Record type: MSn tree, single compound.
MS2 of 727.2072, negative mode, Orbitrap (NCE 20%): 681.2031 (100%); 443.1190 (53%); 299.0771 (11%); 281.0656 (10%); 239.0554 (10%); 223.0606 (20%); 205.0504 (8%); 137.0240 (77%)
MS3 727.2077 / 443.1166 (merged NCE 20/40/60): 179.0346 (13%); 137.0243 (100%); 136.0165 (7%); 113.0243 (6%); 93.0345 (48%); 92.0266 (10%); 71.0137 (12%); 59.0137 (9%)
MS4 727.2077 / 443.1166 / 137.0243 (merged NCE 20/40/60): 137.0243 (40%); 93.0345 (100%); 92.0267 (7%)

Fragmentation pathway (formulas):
C32H39O19-, minus C13H16O7 gives C19H23O12-, minus C12H18O9 gives C7H5O3-
Adduct	[M+HCOO]-
Formula	C31H38O17
Name	Tenuifoliside A
Smiles	COc1cc(C=CC(=O)OC2C(O)C(CO)OC2(CO)OC2OC(COC(=O)c3ccc(O)cc3)C(O)C(O)C2O)cc(OC)c1OC
